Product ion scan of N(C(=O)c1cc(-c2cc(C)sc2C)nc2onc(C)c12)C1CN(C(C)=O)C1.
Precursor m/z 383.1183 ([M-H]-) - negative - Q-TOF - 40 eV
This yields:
285.0703 ... 8 C15H13N2O2S- / 271.0541 ... 8 C14H11N2O2S- / 243.0601 ... 18 C13H11N2OS- / 228.0362 ... 4 C12H8N2OS- / 216.0490 ... 51 / 202.0335 ... 100 / 174.0376 ... 5 / 169.0527 ... 8
